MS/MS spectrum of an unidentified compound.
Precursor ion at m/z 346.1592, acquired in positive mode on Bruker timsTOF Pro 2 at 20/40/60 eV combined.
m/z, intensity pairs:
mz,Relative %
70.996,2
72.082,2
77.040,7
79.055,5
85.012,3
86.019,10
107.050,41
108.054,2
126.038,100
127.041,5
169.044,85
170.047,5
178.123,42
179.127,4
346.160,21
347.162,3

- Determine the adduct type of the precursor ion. [M+H]+
- Exact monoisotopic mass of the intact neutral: 345.1511
- Molecular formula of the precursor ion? C18H24N3O2S+
- Peak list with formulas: 178.123 C11H16NO+; 169.044 C7H9N2OS+; 126.038 C6H8NS+; 107.050 C7H7O+; 79.055 C6H7+; 77.040 C6H5+
- m/z 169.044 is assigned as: C7H9N2OS+
- Single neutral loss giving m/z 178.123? C7H8N2OS
- Diagnostic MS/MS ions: 77.040 = phenyl
- Write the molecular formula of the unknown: C18H23N3O2S
- Anyone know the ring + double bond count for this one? 9
- Notes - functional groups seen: urea, benzene ring, thiazole
- Deduced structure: Cc1nc(CNC(=O)N2Cc3ccccc3OC(C)(C)C2)sc1C
- What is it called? N-[(4,5-dimethyl-1,3-thiazol-2-yl)methyl]-2,2-dimethyl-2,3,4,5-tetrahydro-1,4-benzoxazepine-4-carboxamide
